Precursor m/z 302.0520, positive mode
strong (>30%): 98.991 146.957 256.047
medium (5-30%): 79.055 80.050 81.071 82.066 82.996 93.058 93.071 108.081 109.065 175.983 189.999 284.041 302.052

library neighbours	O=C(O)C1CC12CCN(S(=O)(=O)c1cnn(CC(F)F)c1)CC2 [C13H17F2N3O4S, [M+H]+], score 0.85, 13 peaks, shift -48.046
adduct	[M+H]+
neutral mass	301.0442
formula	C12H15NO4S2
fragments	284.041 C12H14NO3S2+; 256.047 C11H14NO2S2+; 175.983 C5H6NO2S2+; 146.957 C4H3O2S2+; 109.065 C7H9O+; 108.081 C7H10N+; 82.066 C5H8N+; 80.050 C5H6N+
smiles	O=C(O)C1CC12CCN(S(=O)(=O)c1cccs1)CC2
name	6-(thiophene-2-sulfonyl)-6-azaspiro[2.5]octane-1-carboxylic acid
instrument	Bruker timsTOF Pro 2
collision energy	stepped 20/40/60 eV
ccs	162.2
